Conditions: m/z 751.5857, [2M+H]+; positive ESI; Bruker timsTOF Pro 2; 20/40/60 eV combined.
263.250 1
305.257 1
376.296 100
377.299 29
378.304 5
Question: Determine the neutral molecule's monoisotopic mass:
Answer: 375.2886
Question: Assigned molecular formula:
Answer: C22H37N3O2
Question: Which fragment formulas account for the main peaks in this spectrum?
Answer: 376.296 C22H38N3O2+
Question: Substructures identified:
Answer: amide; tertiary amine; piperidine; pyrrolidine
Question: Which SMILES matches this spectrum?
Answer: CC(=O)N1CC(C(=O)N2CC3(CCN(CC4CC(C)(C)C4)CC3)CC2C)C1
